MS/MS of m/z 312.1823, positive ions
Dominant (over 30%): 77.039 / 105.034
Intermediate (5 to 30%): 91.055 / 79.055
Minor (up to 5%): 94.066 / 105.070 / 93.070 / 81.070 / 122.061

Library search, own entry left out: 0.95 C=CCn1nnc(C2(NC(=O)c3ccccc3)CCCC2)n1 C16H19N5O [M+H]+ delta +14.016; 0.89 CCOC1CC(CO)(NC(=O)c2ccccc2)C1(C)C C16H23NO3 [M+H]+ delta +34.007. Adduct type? [M+H]+. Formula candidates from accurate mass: C14H30FNOS2 (-0.8 ppm), C17H21N5O (+1.3 ppm), C14H22FN5O2 (-2.3 ppm), C16H25NO5 (+5.6 ppm), C12H27FN3O3P (-7.7 ppm); 21 CHNOPSFCl formulas within 10 ppm. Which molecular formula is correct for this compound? C17H21N5O. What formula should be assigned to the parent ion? C17H22N5O+. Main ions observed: 105.034 C7H5O+, 94.066 C6H8N+, 79.055 C6H7+, 77.039 C6H5+. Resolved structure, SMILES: C=C(C)Cn1nnc(C2(NC(=O)c3ccccc3)CCCC2)n1. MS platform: Bruker timsTOF Pro 2. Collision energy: 60 eV. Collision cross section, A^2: 176.1.
